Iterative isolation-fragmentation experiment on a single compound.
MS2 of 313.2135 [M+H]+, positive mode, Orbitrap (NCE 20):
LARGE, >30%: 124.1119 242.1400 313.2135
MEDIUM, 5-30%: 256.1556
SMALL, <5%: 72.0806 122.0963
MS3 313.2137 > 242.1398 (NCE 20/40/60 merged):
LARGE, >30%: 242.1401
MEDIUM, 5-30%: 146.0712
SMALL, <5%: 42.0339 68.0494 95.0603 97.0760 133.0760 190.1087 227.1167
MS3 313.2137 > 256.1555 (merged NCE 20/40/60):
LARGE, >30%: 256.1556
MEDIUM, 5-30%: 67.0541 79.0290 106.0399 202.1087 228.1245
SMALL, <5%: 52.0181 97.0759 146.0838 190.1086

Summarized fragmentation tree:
C17H25N6+ -(C4H9N)-> C13H16N5+
C17H25N6+ -(C3H7N)-> C14H18N5+
Q: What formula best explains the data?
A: C17H24N6
Q: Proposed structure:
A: Cc1cc(C)n(-c2ccc(NC3CCN(C4CC4)CC3)nn2)n1
